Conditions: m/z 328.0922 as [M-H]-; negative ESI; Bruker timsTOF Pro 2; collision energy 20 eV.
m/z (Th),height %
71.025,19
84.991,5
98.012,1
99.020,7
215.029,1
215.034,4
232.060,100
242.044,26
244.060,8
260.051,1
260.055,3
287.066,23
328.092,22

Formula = C14H14F3N3O3
Smiles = Cc1noc(CNC(=O)CCc2ccc(OC(F)(F)F)cc2)n1
Name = N-[(3-methyl-1,2,4-oxadiazol-5-yl)methyl]-3-[4-(trifluoromethoxy)phenyl]propanamide
